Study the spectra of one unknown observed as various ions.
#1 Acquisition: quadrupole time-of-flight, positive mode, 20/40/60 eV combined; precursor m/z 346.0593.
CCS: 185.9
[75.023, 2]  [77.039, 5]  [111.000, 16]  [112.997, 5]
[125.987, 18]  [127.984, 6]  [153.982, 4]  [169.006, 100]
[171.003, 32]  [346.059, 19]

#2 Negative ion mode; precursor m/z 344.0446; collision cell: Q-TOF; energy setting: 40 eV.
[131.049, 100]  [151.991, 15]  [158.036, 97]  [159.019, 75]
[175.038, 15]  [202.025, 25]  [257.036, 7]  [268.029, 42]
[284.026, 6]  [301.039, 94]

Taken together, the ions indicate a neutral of 345.0520 from 346.0593 as [M+H]+, 345.0519 from 344.0446 as [M-H]-.
What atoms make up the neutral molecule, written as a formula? C16H12ClN3O4
Assigned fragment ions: from the [M+H]+ precursor, 169.006 C8H6ClO2+, 111.000 C6H4Cl+, 77.039 C6H5+
What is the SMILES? c1(-c2cccc(NC(=O)c3ccc(Cl)cc3OC)c2)noc(=O)[nH]1
